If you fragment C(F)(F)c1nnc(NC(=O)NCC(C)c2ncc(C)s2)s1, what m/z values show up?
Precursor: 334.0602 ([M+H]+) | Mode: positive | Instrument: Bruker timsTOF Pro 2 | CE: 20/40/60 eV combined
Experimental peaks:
73.0108:3 112.0220:5 126.0378:7 127.0454:8 128.0528:4 140.0536:38
157.0801:5 177.9891:2 183.0600:100
